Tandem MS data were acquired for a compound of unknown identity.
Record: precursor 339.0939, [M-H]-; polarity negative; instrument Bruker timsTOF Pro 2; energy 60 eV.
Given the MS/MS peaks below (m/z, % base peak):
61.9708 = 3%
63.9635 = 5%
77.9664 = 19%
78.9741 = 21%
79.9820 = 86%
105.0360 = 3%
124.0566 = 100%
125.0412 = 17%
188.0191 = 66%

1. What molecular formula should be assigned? C14H17FN4O3S
2. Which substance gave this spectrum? 5-fluoro-2-methyl-N-{[5-(oxolan-3-yl)-4H-1,2,4-triazol-3-yl]methyl}benzene-1-sulfonamide
3. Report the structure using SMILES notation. Cc1ccc(F)cc1S(=O)(=O)NCc1nnc(C2CCOC2)[nH]1
